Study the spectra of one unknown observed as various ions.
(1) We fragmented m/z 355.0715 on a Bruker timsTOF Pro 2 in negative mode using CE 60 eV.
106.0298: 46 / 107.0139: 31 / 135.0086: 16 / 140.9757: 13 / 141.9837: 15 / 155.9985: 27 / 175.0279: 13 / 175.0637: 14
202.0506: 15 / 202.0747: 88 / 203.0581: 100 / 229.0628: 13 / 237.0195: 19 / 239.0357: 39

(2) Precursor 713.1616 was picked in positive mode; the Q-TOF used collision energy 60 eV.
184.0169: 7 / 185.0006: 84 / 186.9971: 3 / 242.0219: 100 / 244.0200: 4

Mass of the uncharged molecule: 356.0788 from 355.0715 as [M-H]-; 356.0772 from 713.1616 as [2M+H]+.
1. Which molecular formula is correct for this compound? C15H17ClN2O6
2. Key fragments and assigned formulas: from the [2M+H]+ precursor, 242.0219 C10H9ClNO4+; 185.0006 C8H6ClO3+; 184.0169 C8H7ClNO2+
3. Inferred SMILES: COc1cc(C(=O)N2CCCC2C(=O)O)cc(Cl)c1OCC(N)=O
